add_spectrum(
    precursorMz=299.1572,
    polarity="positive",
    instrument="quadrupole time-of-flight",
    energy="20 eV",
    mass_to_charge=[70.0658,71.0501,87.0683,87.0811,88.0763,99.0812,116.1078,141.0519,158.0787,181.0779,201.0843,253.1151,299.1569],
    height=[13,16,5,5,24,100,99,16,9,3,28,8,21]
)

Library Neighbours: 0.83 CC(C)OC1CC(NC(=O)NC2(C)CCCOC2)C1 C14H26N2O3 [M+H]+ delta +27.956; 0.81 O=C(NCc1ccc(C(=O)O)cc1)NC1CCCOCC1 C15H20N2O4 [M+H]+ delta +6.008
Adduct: [M+H]+
Candidate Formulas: C8H20F2N8S (-0.2 ppm), C12H21F3N2O3 (-1.7 ppm), C15H20F2N2O2 (+2.1 ppm), C21H18N2 (+9.8 ppm); 25 CHNOPSFCl formulas within 10 ppm
Formula: C15H20F2N2O2
Smiles: CCOC1(C)CC1NC(=O)NC(c1ccccc1)C(F)F
